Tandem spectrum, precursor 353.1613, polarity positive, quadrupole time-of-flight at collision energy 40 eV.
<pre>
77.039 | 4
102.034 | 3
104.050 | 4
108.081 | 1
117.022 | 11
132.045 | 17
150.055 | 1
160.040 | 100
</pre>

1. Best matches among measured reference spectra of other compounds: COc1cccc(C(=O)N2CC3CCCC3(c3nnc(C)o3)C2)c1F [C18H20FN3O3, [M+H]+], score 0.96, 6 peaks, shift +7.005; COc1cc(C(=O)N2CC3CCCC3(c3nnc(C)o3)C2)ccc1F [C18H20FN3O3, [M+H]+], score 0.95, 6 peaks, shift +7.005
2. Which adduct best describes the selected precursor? [M+H]+
3. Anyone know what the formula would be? C19H20N4O3
4. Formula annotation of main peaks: 160.040 C9H6NO2+, 132.045 C8H6NO+, 104.050 C7H6N+, 102.034 C7H4N+, 77.039 C6H5+
5. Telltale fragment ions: 77.039 = phenyl
6. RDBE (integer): 12
7. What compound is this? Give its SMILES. COc1cc(C(=O)N2CC3CCCC3(c3nnc(C)o3)C2)ccc1C#N
